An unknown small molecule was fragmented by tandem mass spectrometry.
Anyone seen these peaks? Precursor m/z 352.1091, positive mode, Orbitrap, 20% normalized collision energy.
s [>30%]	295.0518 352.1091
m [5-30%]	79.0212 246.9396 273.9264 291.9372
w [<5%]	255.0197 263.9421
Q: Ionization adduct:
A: [M+H]+
Q: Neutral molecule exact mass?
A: 351.1018
Q: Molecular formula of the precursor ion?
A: C16H20Cl2N5+
Q: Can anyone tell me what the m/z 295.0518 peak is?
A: C13H13Cl2N4+
Q: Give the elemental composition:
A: C16H19Cl2N5
Q: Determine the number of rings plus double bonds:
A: 9
Q: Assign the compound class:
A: Diazines / Pyrimidines and pyrimidine derivatives
Q: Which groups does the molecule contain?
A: secondary amine; benzene ring; piperazine; pyrimidine; aryl chloride
Q: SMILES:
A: CC1CN(c2ncc(-c3cccc(Cl)c3Cl)c(N)n2)CC(C)N1
